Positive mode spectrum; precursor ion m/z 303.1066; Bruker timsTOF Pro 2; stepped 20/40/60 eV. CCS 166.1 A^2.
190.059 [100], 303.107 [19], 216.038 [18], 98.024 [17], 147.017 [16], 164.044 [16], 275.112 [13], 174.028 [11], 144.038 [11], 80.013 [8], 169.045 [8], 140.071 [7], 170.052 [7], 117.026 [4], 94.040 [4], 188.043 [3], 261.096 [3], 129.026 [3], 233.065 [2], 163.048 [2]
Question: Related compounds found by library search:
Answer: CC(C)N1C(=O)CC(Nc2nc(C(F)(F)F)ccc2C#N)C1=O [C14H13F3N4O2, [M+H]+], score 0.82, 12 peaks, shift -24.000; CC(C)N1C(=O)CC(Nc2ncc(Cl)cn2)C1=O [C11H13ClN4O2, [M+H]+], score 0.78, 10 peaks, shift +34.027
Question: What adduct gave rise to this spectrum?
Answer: [M+H]+
Question: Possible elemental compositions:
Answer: C12H13F3N4O2 (+0.9 ppm), C17H16ClFN2 (+2.4 ppm), C15H12F2N4O (+4.7 ppm), C7H20ClN6O3P (-9.9 ppm); 50 CHNOPSFCl formulas within 10 ppm
Question: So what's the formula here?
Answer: C12H13F3N4O2
Question: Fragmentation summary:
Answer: 216.038 C8H5F3N3O+; 190.059 C7H7F3N3+; 164.044 C5H5F3N3+; 147.017 C5H2F3N2+; 98.024 C4H4NO2+
Question: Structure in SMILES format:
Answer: CC(C)N1C(=O)CC(Nc2nccc(C(F)(F)F)n2)C1=O
Question: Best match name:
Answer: 1-(propan-2-yl)-3-{[4-(trifluoromethyl)pyrimidin-2-yl]amino}pyrrolidine-2,5-dione
